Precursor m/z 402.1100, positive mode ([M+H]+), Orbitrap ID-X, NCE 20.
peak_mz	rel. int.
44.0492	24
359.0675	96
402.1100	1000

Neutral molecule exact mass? 401.1030
Proposed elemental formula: C21H20ClNO5
Determine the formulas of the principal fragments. 359.0675 C19H16ClO5+
Inferred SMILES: CN1CCC(c2c(O)cc(O)c3c(=O)cc(-c4ccccc4Cl)oc23)C1CO
Title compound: riviciclib
